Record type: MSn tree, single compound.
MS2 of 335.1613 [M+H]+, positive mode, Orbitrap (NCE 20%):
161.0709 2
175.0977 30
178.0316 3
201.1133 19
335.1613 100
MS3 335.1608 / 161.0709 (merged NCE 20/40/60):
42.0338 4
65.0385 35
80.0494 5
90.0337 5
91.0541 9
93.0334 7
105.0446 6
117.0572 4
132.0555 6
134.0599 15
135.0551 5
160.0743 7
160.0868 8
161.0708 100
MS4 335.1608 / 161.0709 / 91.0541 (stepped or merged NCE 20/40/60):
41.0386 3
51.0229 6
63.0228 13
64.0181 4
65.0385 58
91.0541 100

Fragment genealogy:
C18H19N6O+, minus C9H10N4 gives C9H9N2O+
1. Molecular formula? C18H18N6O
2. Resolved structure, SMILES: Cc1cc2c(N3CCN(c4nc5ccccc5o4)CC3)nccn2n1
